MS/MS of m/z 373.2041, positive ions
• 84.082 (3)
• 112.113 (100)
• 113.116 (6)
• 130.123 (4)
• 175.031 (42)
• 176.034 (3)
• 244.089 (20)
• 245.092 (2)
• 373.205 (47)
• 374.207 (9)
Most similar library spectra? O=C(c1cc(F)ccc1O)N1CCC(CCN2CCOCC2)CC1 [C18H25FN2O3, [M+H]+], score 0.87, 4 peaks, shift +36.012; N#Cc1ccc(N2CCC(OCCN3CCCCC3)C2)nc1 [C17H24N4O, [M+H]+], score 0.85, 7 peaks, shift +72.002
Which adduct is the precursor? [M+H]+
What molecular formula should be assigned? C20H25FN4O2
Proposed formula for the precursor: C20H26FN4O2+
Key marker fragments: 84.082 = tetrahydropyridinium (piperidine type)
SMILES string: O=C(c1cc2nccnc2cc1F)N1CCC(OCCN2CCCCC2)C1
Instrument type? Bruker timsTOF Pro 2
Which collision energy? 40 eV
CCS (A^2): 185.5
